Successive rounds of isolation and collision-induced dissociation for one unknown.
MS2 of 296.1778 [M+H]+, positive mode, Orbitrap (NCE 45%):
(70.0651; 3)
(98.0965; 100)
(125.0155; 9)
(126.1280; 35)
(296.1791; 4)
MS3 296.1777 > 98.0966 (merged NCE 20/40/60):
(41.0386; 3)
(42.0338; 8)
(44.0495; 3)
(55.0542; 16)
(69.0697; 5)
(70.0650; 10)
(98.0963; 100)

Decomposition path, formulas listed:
C17H27ClNO+ -(C11H15ClO)-> C6H12N+
FORMULA	C17H26ClNO
CLASS	Benzene and substituted derivatives / Halobenzenes
SMILES	Clc1ccc(CCCOCCCN2CCCCC2)cc1
NAME	Pitolisant
